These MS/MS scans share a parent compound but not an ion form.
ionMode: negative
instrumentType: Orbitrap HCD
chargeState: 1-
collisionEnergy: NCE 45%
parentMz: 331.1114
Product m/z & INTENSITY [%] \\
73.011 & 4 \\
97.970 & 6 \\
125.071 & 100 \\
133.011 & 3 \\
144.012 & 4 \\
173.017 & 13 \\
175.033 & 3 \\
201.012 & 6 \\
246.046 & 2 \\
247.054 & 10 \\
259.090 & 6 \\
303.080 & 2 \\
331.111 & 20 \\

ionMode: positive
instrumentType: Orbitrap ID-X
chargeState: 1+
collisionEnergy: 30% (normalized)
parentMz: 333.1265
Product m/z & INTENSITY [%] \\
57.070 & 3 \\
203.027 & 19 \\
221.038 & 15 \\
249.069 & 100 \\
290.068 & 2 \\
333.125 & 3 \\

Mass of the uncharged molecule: 332.1187 from 331.1114 as [M-H]-, 332.1192 from 333.1265 as [M+H]+.
Anyone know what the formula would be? C17H20N2O3S
What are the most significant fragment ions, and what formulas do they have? from the [M+H]+ precursor, 249.069 C12H13N2O2S+; 221.038 C10H9N2O2S+; 203.027 C10H7N2OS+
Output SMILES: C(=O)(OCC)c1sc(NC(=O)CCCC)nc1-c1ccccc1
